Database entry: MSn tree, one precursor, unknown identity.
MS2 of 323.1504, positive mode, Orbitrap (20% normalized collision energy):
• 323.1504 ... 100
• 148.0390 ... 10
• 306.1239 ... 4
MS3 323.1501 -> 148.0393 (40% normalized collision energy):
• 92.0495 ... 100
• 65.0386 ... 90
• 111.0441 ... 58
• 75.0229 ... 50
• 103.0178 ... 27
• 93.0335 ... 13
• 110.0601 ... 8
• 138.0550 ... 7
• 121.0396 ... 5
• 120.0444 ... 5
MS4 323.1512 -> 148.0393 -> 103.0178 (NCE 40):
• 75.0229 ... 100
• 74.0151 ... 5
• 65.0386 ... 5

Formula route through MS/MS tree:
C18H19N4O2+ -(C10H13N3)-> C8H6NO2+ -(CH3NO)-> C7H3O+
{"adduct": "[M+H]+", "formula": "C18H18N4O2", "class": "Benzimidazoles", "name": "Takinib", "smiles": "NC(=O)c1cccc(C(=O)Nc2nc3ccccc3n2CCC)c1"}
